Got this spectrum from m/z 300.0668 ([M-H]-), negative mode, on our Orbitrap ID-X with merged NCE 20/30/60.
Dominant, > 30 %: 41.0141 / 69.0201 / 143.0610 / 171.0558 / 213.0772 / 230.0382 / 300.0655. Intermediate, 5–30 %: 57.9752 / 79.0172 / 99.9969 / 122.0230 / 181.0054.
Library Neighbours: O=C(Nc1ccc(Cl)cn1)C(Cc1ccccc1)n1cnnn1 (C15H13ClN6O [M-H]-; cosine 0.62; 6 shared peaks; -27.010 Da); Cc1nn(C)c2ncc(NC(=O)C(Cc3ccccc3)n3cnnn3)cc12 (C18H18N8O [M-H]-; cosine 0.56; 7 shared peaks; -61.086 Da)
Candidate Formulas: C11H12F5NO3 (+1.1 ppm), C12H11N7OS (-1.7 ppm), C16H12FNO4 (-3.2 ppm), C9H17FNO7P (+4.7 ppm); 27 CHNOPSFCl formulas within 5 ppm
Formula: C12H11N7OS
Fragments: 230.0382 C11H8N3OS-, 99.9969 C2H2N3S-, 79.0172 C3HN3-, 69.0201 CHN4-
Rdbe: 11
Smiles: O=C(Nc1nncs1)C(Cc1ccccc1)n1cnnn1
